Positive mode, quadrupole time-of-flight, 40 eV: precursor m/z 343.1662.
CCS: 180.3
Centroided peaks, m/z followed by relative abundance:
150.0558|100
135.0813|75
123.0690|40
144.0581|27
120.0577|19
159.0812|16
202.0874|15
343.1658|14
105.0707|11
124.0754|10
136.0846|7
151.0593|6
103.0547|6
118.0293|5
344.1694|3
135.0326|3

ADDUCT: [M+H]+
FORMULA: C19H22N2O4
FRAGMENTS: 150.0558 C8H8NO2+; 144.0581 C10H8O+; 135.0813 C9H11O+; 123.0690 C7H9NO+; 120.0577 C8H8O+
SMILES: COc1ccc(CC(=O)N2CC(O)CC2c2cccc(OC)c2)nc1
